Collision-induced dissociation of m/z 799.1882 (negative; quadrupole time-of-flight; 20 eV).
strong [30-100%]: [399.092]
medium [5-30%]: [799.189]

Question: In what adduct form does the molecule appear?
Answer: [2M-H]-
Question: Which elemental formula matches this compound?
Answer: C19H14F2N4O4
Question: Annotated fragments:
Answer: 399.092 C19H13F2N4O4-
